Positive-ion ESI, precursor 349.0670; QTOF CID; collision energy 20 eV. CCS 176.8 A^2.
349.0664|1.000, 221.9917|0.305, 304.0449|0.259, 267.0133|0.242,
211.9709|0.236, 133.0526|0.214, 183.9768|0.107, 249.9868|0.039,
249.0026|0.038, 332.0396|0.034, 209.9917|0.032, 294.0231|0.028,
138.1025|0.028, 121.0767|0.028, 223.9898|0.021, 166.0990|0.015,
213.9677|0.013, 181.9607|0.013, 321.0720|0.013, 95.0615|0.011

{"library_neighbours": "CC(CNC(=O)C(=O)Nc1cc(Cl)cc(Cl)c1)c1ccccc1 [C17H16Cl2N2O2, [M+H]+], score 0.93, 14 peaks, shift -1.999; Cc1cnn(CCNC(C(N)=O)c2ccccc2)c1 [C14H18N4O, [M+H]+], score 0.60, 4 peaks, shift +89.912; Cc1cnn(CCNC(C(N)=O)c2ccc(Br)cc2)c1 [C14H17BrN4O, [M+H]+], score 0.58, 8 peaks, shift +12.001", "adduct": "[M+H]+", "formula": "C15H17BrN4O", "smiles": "Cc1cnn(C2CN(C(C(N)=O)c3ccc(Br)cc3)C2)c1", "name": "2-(4-bromophenyl)-2-[3-(4-methyl-1H-pyrazol-1-yl)azetidin-1-yl]acetamide"}
